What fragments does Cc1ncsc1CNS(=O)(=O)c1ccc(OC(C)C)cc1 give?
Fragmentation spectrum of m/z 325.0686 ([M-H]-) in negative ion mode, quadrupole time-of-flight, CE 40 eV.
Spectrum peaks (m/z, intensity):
m/z|RelativeIntensity|annotation
70.9961|100|
170.9994|75|C6H5NO3S-
98.0069|68|C4H4NS-
107.0377|56|
214.0549|30|C9H12NO3S-
64.9698|8|HO2S-
199.0431|8|C9H11O3S-
135.0801|7|C9H11O-
108.0221|6|
92.0269|4|C6H4O-
155.9917|4|
93.0333|3|C6H5O-
